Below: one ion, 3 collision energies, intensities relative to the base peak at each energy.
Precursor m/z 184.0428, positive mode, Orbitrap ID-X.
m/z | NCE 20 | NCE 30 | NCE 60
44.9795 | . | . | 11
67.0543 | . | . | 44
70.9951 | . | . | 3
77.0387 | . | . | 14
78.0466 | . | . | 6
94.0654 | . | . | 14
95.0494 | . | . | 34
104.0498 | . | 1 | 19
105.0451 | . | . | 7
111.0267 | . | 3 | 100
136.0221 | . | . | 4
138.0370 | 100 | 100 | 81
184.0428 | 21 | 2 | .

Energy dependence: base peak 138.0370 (C7H8NS+) at low CE -> 111.0267 (C6H7S+) at high CE.
Q: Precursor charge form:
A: [M+H]+
Q: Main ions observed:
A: 138.0370 C7H8NS+, 111.0267 C6H7S+, 67.0543 C5H7+
Q: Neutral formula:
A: C8H9NO2S
Q: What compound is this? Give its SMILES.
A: O=C(O)C1CCCc2scnc21
